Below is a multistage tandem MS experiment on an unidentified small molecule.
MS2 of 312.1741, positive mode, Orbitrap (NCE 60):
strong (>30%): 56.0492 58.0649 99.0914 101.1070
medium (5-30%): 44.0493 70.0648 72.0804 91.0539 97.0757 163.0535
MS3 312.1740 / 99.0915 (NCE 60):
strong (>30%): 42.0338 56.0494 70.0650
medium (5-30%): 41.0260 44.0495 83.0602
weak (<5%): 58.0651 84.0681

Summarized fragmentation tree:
C15H26N3O2S+, minus C10H15NO2S gives C5H11N2+
Question: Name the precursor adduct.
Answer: [M+H]+
Question: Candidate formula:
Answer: C15H25N3O2S
Question: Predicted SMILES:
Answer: CCC(CNS(=O)(=O)N1CCN(C)CC1)c1ccccc1
